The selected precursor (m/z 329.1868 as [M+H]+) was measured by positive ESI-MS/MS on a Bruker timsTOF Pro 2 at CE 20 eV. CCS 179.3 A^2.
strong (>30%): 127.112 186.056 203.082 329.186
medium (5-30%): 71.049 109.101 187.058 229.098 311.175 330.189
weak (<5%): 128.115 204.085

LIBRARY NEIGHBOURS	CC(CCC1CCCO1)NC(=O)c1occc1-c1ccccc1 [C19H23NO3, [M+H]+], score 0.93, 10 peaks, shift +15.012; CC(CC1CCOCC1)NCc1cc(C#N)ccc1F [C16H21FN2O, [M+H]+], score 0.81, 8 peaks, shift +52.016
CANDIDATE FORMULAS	C16H31ClF2S (-2.4 ppm), C19H24N2O3 (+2.5 ppm), C14H30FO5P (-6.0 ppm), C24H24O (-9.7 ppm), C17H23F3N2O (+10.0 ppm); 39 CHNOPSFCl formulas within 10 ppm
FORMULA	C19H24N2O3
FRAGMENTS	203.082 C11H11N2O2+; 186.056 C11H8NO2+; 127.112 C8H15O+
SMILES	Cc1ccc(-c2ocnc2C(=O)NC(C)CCC2CCCO2)cc1
NAME	5-(4-methylphenyl)-N-[4-(oxolan-2-yl)butan-2-yl]-1,3-oxazole-4-carboxamide
